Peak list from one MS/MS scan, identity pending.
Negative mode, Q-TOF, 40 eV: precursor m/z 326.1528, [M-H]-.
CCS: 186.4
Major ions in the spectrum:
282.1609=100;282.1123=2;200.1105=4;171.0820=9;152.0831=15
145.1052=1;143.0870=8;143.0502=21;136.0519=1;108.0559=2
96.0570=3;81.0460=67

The [M-H]- assignment implies a neutral mass of 326.1528 + 1.0073 = 327.1601 Da.
Within 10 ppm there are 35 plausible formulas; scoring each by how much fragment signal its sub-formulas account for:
C15H22FN3O4 +2.0 ppm, 100%
C9H23FN7O3P +5.1 ppm, 99%
C18H21N3O3 +5.5 ppm, 99%
C12H22N7O2P +8.6 ppm, 99%
Tied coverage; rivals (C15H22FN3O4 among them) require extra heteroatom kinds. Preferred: C18H21N3O3, +5.5 ppm, RDBE 10.
Fragment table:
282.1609 C17H20N3O-, loss of carbon dioxide (CO2)
171.0820 C12H11O-, loss of C6H9N3O2
152.0831 C7H10N3O-, loss of C11H10O2
143.0502 C10H7O-, loss of C8H13N3O2
81.0460 C4H5N2-, loss of C14H15NO3
Candidate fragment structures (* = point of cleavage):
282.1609 *C(NC(=O)CC1CCCc2ccccc21)c1ccnn1C
171.0820 *C(=O)CC1CCCc2ccccc21
152.0831 *CC(=O)NC(*)c1ccnn1C
81.0460 *c1ccnn1C
Record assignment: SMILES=C1CCc2ccccc2C1CC(=O)NC(C(=O)O)c1ccnn1C; formula=C18H21N3O3
